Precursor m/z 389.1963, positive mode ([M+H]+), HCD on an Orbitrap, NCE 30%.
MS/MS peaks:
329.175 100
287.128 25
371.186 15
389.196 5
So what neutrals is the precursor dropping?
H2O (water) to 371.186; C2H4O2 (acetic acid) to 329.175
Give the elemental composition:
C22H28O6
What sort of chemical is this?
Organoheterocyclic compounds > Benzopyrans > 1-benzopyrans
Report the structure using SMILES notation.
CCCC(CC(=O)O)c1c2c(c(O)c3c1OC(C)C(C)C3=O)C=CC(C)(C)O2
What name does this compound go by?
Isoapetalic acid
